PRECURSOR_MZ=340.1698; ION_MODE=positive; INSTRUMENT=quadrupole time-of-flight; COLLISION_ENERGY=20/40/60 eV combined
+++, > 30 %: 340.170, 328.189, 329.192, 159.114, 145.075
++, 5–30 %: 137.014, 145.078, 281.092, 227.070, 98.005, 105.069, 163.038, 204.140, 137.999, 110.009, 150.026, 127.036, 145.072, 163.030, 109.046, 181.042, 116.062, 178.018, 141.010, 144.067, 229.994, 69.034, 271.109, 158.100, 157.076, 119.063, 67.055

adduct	[M+H]+
candidate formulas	C16H22F5NO (+1.1 ppm), C16H25N3O3S (+2.5 ppm), C14H22FN7S (-4.8 ppm), C17H18FN7 (+5.2 ppm), C13H29N3O3S2 (-7.4 ppm); 41 CHNOPSFCl formulas within 10 ppm
formula	C16H25N3O3S
groups	sulfonamide, pyridine, pyrrolidine
smiles	CC(C)NS(=O)(=O)c1cccnc1N1CCC(C2CCOC2)C1
